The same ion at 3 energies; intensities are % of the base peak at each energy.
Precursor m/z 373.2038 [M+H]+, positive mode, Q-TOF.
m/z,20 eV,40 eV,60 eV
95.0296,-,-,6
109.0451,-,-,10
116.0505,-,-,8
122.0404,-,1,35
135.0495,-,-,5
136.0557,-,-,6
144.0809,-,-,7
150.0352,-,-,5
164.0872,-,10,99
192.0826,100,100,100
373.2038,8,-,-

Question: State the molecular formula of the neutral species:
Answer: C20H25FN4O2
Question: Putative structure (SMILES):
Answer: CCc1n[nH]c(=O)c(CNC(=O)c2ccc(N3CCCC3)c(F)c2)c1CC
Question: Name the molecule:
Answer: N-[(5,6-diethyl-3-oxo-2,3-dihydropyridazin-4-yl)methyl]-3-fluoro-4-(pyrrolidin-1-yl)benzamide
